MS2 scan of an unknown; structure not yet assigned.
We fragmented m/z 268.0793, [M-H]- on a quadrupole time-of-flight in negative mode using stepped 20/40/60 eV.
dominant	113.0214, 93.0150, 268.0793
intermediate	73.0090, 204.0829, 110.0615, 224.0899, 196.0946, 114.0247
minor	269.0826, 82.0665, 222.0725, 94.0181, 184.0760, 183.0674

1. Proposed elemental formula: C13H13F2NO3
2. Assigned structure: O=C(O)C1CCCCN1C(=O)c1cc(F)cc(F)c1
